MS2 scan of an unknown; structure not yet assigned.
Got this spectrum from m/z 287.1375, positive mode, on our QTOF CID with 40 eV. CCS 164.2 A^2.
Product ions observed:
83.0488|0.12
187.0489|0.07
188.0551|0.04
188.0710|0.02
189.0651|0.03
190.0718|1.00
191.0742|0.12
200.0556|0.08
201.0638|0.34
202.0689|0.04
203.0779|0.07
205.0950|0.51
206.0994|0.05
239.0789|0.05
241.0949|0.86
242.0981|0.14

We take [M+H]+, so the intact neutral weighs 287.1375 - 1.0073 = 286.1302 Da.
10 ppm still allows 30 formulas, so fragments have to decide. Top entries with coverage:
C14H17F3N2O +3.2 ppm, 93%
C12H14N8O +4.1 ppm, 89%
C12H22N4S2 +5.7 ppm, 90%
C9H20F2N4O2S +9.5 ppm, 91%
Fragments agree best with C14H17F3N2O, which has 6 rings plus double bonds and a +3.2 ppm error.
So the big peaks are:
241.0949 C12H12F3N2+, loss of C2H6O
205.0950 C9H12F3N2+, loss of C5H6O
201.0638 C9H8F3N2+, loss of C5H10O
200.0556 C9H7F3N2+, loss of C5H11O
190.0718 C8H9F3N2+, loss of C6H9O
187.0489 C8H6F3N2+, loss of C6H12O
83.0488 C5H7O+, loss of C9H11F3N2
Substructures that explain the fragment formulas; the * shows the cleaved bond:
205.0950 *Nc1cc(C(F)(F)F)ccc1N(C)C
201.0638 *Nc1cc(C(F)(F)F)ccc1N(C)C
83.0488 *C(=O)C1CCC1
The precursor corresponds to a C14H17F3N2O species with structure CN(C)c1ccc(C(F)(F)F)cc1NC(=O)C1CCC1.
A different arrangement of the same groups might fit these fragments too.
